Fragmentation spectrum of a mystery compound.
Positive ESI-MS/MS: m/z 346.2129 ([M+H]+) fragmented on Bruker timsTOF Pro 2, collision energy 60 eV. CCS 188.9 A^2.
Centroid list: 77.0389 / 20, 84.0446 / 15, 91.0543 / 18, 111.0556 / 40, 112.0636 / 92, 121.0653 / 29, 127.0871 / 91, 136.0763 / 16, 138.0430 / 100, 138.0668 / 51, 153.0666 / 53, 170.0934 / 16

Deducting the [M+H]+ adduct from the precursor gives 346.2129 - 1.0073 = 345.2056 Da.
26 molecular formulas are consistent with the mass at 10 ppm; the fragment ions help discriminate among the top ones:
C19H27N3O3 +1.1 ppm, 100%
C16H28FN3O4 -2.2 ppm, 100%
C13H28N7O2P +4.1 ppm, 100%
Fragment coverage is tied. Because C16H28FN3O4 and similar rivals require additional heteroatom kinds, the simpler C19H27N3O3 is chosen (+1.1 ppm; RDBE 8).
Product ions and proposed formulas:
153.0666 C7H9N2O2+, loss of C12H19NO
138.0668 C6H8N3O+, loss of C13H20O2
138.0430 C6H6N2O2+, loss of C13H22NO
127.0871 C6H11N2O+, loss of C13H17NO2
112.0636 C5H8N2O+, loss of C14H20NO2
The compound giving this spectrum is N-{[2-(tert-butoxy)-4-methylphenyl]methyl}-5-methoxy-1,3-dimethyl-1H-pyrazole-4-carboxamide, C19H27N3O3, SMILES O=C(NCc1ccc(C)cc1OC(C)(C)C)c1c(C)nn(C)c1OC.
